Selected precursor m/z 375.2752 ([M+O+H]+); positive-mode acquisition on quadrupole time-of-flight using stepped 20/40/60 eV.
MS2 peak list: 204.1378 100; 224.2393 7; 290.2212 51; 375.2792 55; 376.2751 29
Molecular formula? C21H34N4O
Fragmentation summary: 290.2212 C17H28N3O+; 204.1378 C13H18NO+
Functional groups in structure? amide, secondary amine, tertiary amine, aniline nitrogen, benzene ring, piperazine, pyrrolidine
Deduced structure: Cc1c(NCC(C)(C)C)cccc1C(=O)N1CCN(C2CCNC2)CC1
